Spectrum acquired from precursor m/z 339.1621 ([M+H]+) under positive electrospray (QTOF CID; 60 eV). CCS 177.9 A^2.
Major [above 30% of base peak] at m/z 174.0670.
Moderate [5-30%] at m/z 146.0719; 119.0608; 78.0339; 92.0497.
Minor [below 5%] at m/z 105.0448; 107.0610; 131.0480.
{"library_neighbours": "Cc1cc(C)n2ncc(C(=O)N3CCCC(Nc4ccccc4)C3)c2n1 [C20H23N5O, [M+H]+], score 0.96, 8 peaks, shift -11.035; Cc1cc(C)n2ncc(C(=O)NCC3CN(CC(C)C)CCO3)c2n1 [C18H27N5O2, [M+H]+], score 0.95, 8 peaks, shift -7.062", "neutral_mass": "338.1543", "formula": "C19H19FN4O", "fragments": "174.0670 C9H8N3O+, 78.0339 C5H4N+", "smiles": "Cc1cc(C)n2ncc(C(=O)N3CCCC3c3ccc(F)cc3)c2n1", "name": "1-{5,7-dimethylpyrazolo[1,5-a]pyrimidine-3-carbonyl}-2-(4-fluorophenyl)pyrrolidine"}
